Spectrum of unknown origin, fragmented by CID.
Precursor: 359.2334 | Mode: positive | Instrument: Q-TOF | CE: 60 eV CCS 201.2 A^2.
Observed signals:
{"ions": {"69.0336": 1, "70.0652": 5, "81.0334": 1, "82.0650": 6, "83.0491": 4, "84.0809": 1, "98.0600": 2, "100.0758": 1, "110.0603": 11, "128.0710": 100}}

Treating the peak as [M+H]+ leaves a neutral of 359.2334 - 1.0073 = 358.2261 Da.
Mass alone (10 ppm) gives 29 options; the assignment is C21H30N2O3, error +1.3 ppm, RDBE 8.
Fragment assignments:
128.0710 C6H10NO2+, loss of C15H21NO
110.0603 C6H8NO+, loss of C15H23NO2
83.0491 C5H7O+, loss of C16H24N2O2
82.0650 C5H8N+, loss of C16H23NO3
70.0652 C4H8N+, loss of C17H23NO3; pyrrolinium (proline/pyrrolidine immonium)
Which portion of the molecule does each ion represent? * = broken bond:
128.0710 *CN1CCC(C(=O)O)C1
70.0652 *C1CCN(*)C1
The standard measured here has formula C21H30N2O3 and structure Cc1ccc(CCC2CCN(C(=O)CN3CCC(C(=O)O)C3)CC2)cc1.
